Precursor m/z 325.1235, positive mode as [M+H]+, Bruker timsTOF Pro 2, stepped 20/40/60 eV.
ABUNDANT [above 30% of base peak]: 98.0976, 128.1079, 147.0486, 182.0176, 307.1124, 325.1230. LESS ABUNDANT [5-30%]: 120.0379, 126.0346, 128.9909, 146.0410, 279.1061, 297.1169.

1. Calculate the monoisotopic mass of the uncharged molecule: 324.1153
2. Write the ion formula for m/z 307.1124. C15H17ClFN4+
3. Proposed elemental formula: C15H18ClFN4O
4. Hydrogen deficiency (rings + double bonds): 8
5. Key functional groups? alcohol; tertiary amine; benzene ring; piperidine; aryl fluoride; aryl chloride
6. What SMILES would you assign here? CC1(O)CCCN(Cc2cn(-c3ccc(F)c(Cl)c3)nn2)C1
